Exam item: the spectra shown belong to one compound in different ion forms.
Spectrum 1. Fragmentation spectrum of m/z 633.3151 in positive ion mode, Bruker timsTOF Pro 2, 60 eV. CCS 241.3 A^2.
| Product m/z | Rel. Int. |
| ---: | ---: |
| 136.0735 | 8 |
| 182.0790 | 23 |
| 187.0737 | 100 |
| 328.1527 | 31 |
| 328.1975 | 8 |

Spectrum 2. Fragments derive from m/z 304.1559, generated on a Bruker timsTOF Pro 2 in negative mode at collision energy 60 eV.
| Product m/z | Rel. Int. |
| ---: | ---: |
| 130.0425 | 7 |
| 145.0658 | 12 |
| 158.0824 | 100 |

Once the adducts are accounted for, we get 305.1629 from 633.3151 as [2M+Na]+; 305.1632 from 304.1559 as [M-H]-.
Formula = C17H23NO4
Fragments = from the [M-H]- precursor, 158.0824 C7H12NO3-; 145.0658 C10H9O-; 130.0425 C9H6O-
Smiles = C(=O)(O)CN(C(=O)Cc1cc(C)ccc1C)C1CCOCC1
